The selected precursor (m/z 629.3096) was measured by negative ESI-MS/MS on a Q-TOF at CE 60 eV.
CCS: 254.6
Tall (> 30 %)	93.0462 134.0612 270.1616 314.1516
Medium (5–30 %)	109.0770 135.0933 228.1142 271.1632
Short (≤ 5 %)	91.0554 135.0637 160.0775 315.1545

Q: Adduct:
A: [2M-H]-
Q: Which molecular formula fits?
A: C17H21N3O3
Q: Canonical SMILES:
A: Cc1cc(C(=O)O)cc(C(=O)NC(C)c2cnn(C(C)C)c2)c1
Q: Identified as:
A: 3-methyl-5-({1-[1-(propan-2-yl)-1H-pyrazol-4-yl]ethyl}carbamoyl)benzoic acid
